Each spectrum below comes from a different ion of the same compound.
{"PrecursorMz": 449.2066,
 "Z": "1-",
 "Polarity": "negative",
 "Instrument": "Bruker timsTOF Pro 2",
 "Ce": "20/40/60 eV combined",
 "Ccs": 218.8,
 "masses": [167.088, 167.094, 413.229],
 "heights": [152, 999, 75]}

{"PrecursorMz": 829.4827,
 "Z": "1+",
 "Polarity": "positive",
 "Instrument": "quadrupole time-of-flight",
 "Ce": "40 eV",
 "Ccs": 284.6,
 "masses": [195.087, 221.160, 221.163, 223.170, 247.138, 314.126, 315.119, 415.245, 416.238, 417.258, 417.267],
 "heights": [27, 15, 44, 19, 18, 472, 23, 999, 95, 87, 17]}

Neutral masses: 414.2372 from 449.2066 as [M+Cl]-; 414.2377 from 829.4827 as [2M+H]+.
Deduce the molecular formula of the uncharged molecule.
C21H30N6O3
Can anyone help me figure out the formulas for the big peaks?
from the [2M+H]+ precursor, 415.245 C21H31N6O3+; 314.126 C15H16N5O3+; 221.163 C13H21N2O+
Inferred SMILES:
C1CC(c2nc(=O)[nH][nH]2)CCN1C(=O)Nc1ccc(C(=O)N(CCC)CCC)cc1
